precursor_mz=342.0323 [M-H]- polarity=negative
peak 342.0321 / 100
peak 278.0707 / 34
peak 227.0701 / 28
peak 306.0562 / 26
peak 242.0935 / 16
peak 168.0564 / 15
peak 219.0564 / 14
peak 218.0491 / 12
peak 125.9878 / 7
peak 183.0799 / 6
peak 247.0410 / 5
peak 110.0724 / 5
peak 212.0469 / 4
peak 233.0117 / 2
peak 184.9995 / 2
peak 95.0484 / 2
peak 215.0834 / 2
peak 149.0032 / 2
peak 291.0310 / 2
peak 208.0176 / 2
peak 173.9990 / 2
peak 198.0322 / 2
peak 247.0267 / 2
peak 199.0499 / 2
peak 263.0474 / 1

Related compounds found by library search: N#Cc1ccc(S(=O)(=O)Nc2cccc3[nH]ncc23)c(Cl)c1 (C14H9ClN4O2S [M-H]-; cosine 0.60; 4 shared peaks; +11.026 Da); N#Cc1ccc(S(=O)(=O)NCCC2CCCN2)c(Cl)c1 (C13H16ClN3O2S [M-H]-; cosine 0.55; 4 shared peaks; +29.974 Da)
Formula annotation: C13H14ClN3O4S
Structural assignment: COC(=O)c1ccc(S(=O)(=O)Nc2cc(C)nn2C)c(Cl)c1
Instrument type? Bruker timsTOF Pro 2
Energy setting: stepped 20/40/60 eV
CCS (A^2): 176.6
